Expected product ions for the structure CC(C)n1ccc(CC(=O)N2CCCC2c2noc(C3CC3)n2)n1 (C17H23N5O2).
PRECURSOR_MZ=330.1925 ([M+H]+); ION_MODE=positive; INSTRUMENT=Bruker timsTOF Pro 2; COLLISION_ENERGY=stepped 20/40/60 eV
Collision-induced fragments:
70.0656,0.66 C4H8N+
81.0451,0.61 C4H5N2+
109.0403,0.19 C5H5N2O+
112.0879,0.03 C5H10N3+
123.0924,0.35 C7H11N2+
151.0873,0.45 C8H11N2O+
180.1137,0.48 C9H14N3O+
220.1450,0.04 C12H18N3O+
330.1928,1.00 C17H24N5O2+
Ion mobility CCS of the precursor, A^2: 183.1
